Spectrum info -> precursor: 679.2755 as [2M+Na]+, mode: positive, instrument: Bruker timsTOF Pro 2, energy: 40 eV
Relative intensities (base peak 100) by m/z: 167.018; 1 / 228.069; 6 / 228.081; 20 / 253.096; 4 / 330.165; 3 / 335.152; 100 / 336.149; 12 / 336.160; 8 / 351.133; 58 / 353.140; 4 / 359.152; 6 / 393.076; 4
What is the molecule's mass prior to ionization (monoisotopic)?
328.1423
So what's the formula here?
C18H20N2O4
What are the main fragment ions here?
253.096 C15H13N2O2+
Detected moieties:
amide; benzene ring; pyrrolidine; furan
SMILES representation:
NC(=O)C12CCOCC1CN(C(=O)Cc1cc3ccccc3o1)C2
What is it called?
(3aR,7aR)-2-[2-(1-benzofuran-2-yl)acetyl]-octahydropyrano[3,4-c]pyrrole-7a-carboxamide
